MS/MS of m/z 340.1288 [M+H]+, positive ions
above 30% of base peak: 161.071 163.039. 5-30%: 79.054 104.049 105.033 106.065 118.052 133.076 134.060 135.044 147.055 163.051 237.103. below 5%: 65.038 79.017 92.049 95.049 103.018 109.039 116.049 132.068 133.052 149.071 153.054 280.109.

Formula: C18H17N3O4
Fragments: 163.039 C9H7O3+; 161.071 C9H9N2O+; 147.055 C8H7N2O+; 135.044 C8H7O2+; 133.076 C8H9N2+; 106.065 C7H8N+; 105.033 C7H5O+; 79.054 C6H7+
Smiles: COC(=O)c1ccc(C(=O)NCc2ccc(-c3ccnn3C)o2)cc1
Instrument: Orbitrap ID-X
Collision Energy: 60% (normalized)
